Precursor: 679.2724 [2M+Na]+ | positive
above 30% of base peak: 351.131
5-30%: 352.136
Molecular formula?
C18H20N2O4
What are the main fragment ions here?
351.131 C18H20N2NaO4+
Which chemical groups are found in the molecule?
amide, benzene ring, pyridine
Predicted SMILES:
CCOc1ccccc1OCC(=O)N1CC(C)Oc2ncccc21
Instrument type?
Bruker timsTOF Pro 2
Energy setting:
40 eV
CCS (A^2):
246.1
